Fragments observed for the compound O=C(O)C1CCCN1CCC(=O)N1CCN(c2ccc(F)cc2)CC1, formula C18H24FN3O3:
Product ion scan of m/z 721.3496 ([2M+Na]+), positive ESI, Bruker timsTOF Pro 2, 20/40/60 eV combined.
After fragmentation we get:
**over 30%** 372.170 [C18H24FN3NaO3+]
**5 to 30%** 150.052 [C6H9NNaO2+]
**up to 5%** 138.053 [C5H9NNaO2+]
